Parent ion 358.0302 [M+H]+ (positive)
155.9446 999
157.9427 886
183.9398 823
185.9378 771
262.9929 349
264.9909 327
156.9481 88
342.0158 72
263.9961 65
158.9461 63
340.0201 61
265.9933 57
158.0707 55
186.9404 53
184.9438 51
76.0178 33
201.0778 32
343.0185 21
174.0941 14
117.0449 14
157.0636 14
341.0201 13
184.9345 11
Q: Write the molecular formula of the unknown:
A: C15H12BrN5O
Q: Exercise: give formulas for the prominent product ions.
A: 262.9929 C10H8BrN4+; 183.9398 C6H3BrNO+; 155.9446 C5H3BrN+
Q: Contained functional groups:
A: amide, pyridine, pyrazole, aryl bromide
Q: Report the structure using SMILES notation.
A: c1c(C)nn(-c2ccccn2)c1NC(=O)c1cncc(Br)c1
Q: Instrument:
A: Bruker timsTOF Pro 2
Q: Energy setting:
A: 40 eV
Q: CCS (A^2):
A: 175.8
